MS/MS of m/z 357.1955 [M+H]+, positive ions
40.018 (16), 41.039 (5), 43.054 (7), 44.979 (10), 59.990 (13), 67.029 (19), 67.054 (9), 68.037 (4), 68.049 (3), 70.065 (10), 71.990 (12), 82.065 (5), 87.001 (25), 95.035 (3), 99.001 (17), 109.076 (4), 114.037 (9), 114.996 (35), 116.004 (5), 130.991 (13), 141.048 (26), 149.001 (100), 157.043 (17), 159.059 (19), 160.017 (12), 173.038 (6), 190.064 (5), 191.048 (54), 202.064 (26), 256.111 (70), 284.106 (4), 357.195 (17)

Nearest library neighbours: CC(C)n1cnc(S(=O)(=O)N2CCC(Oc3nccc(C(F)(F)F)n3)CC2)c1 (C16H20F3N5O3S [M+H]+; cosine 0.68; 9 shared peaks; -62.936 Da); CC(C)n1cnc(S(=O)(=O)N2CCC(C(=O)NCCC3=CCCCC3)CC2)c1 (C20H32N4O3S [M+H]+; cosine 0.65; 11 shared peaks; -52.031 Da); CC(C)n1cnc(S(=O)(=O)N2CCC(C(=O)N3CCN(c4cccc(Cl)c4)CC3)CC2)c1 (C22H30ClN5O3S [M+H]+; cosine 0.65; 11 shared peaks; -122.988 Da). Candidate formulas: C16H28N4O3S (0.0 ppm), C14H30FN2O5P (+1.6 ppm), C11H29ClN8OS (+2.4 ppm), C18H29ClF4 (-3.3 ppm), C17H29N2O4P (+4.9 ppm); 24 CHNOPSFCl formulas within 5 ppm. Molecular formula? C16H28N4O3S. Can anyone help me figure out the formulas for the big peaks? 256.111 C11H18N3O2S+, 202.064 C7H12N3O2S+, 191.048 C6H11N2O3S+, 114.996 C3H3N2OS+, 87.001 C2H3N2S+. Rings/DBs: 5. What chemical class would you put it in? Piperidines / Piperidinecarboxylic acids and derivatives. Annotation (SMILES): CCC(C)NC(=O)C1CCN(S(=O)(=O)c2cn(C(C)C)cn2)CC1. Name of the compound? N-(BUTAN-2-YL)-1-{[1-(PROPAN-2-YL)-1H-IMIDAZOL-4-YL]SULFONYL}PIPERIDINE-4-CARBOXAMIDE. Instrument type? Orbitrap ID-X, MSn scans merged into one pseudo-MS2. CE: stepped or merged NCE 20/30/40/45/60.
